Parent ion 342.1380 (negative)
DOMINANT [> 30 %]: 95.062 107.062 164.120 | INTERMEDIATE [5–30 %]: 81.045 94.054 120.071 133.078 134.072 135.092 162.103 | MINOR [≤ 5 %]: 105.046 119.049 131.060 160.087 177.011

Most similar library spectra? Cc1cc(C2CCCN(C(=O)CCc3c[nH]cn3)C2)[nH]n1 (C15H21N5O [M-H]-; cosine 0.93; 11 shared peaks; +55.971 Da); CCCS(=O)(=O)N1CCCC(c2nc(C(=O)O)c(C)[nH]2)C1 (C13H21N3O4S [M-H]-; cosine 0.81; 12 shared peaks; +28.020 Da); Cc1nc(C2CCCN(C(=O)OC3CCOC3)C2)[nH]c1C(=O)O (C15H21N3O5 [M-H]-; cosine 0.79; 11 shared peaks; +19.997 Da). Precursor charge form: [M-H]-. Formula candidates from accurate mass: C12H21F4N5S (-0.3 ppm), C19H22ClN3O (+0.4 ppm), C13H27Cl2N3O3 (+6.8 ppm); 50 CHNOPSFCl formulas within 10 ppm. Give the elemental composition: C19H22ClN3O. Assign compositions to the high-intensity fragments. 164.120 C9H14N3-; 162.103 C9H12N3-; 135.092 C8H11N2-; 133.078 C8H9N2-; 107.062 C6H7N2-; 95.062 C5H7N2-; 94.054 C5H6N2-; 81.045 C4H5N2-. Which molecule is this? 1-[2-(3-chlorophenyl)cyclopropanecarbonyl]-3-(5-methyl-1H-pyrazol-3-yl)piperidine. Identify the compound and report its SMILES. Cc1cc(C2CCCN(C(=O)C3CC3c3cccc(Cl)c3)C2)n[nH]1. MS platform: Bruker timsTOF Pro 2. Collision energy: 60 eV. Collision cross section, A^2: 184.2.
